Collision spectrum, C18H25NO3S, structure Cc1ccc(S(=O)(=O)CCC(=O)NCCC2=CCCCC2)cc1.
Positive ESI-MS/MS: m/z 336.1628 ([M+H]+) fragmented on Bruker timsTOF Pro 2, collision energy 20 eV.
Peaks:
major: m/z 211.0430; 228.0697; 336.1634
moderate: m/z 109.1015; 139.0217; 180.1390; 213.0405; 240.0701
minor: m/z 67.0543; 230.0678
CCS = 180.8
